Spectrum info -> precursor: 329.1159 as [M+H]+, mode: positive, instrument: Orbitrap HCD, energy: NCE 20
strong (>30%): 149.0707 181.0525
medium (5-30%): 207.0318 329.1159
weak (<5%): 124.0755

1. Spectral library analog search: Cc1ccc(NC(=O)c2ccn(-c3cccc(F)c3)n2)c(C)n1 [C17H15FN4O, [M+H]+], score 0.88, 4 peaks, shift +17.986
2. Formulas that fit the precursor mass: C17H17ClN4O (-1.4 ppm), C10H16F4N6S (-2.1 ppm), C12H17ClF4N4 (+2.5 ppm); 34 CHNOPSFCl formulas within 5 ppm
3. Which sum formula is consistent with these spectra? C17H17ClN4O
4. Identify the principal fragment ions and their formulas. 207.0318 C10H8ClN2O+, 181.0525 C9H10ClN2+, 149.0707 C8H9N2O+
5. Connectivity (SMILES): CCc1nc2ccc(Cl)cn2c1C(=O)NCc1cc(C)ccn1
